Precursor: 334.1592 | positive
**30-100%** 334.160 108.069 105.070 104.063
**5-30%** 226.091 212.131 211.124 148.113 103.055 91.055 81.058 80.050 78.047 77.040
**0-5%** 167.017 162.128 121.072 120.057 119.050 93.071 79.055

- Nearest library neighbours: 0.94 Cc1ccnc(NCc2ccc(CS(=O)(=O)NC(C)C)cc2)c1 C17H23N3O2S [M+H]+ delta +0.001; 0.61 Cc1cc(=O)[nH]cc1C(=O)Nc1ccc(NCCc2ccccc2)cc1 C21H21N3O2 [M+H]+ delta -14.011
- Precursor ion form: [M+H]+
- Assigned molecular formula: C17H23N3O2S
- SMILES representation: Cc1cccc(NCc2ccc(CS(=O)(=O)NC(C)C)cc2)n1
- MS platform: Bruker timsTOF Pro 2
- Which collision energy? 20/40/60 eV combined
- CCS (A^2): 177.2
